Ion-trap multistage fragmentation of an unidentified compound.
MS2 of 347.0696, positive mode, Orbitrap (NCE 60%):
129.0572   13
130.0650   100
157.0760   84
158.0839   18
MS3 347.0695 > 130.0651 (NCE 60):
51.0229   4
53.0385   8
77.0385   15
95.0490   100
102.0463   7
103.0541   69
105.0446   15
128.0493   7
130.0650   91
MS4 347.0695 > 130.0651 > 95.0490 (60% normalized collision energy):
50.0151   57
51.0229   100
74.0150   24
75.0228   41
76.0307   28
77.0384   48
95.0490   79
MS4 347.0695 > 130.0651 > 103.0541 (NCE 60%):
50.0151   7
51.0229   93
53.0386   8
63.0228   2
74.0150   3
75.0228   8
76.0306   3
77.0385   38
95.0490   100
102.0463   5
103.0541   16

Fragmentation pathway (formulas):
C16H15N2O5S+ -(C7H7NO5S)-> C9H8N+ -(CHN)-> C8H7+
1. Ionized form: [M+H]+
2. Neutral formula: C16H14N2O5S
3. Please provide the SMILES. Cc1oc(C(=O)O)cc1S(=O)(=O)N(C)c1cccc2cccnc12
